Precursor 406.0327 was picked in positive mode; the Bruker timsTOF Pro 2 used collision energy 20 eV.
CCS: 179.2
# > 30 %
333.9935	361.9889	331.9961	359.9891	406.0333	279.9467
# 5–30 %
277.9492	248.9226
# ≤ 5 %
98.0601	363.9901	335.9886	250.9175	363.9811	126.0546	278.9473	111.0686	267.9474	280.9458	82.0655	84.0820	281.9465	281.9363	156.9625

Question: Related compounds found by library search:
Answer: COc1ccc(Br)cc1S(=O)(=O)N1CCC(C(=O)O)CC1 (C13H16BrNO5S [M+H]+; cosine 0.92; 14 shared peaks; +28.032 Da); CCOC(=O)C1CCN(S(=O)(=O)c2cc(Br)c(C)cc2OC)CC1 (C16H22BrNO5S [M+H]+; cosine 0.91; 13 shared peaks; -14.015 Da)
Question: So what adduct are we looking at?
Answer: [M+H]+
Question: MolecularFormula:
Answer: C15H20BrNO5S
Question: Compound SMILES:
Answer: CCOC(=O)C1CCN(S(=O)(=O)c2cc(Br)ccc2OC)CC1
